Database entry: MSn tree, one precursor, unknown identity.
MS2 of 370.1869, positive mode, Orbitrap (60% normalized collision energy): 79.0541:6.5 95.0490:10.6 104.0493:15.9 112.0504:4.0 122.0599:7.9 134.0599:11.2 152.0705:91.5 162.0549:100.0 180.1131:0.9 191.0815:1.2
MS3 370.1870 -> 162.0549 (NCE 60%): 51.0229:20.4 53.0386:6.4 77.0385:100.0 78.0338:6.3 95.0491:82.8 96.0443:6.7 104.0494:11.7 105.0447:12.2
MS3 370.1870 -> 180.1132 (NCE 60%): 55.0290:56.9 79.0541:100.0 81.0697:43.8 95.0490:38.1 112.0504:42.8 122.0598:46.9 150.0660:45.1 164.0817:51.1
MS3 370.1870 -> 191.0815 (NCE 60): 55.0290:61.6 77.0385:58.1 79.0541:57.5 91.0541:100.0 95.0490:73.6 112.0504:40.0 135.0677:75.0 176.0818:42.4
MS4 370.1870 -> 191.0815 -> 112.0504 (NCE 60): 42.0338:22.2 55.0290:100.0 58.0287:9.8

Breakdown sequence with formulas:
C19H24N5O3+ -(C10H16N4O)-> C9H8NO2+
C19H24N5O3+ -(C10H10N2O2)-> C9H14N3O+
C19H24N5O3+ -(C9H13N3O)-> C10H11N2O2+
Adduct	[M+H]+
Formula	C19H23N5O3
Smiles	Cn1c(C2C(C3CC3)CCN2C(=O)c2cnc3c(c2)CCOC3)n[nH]c1=O
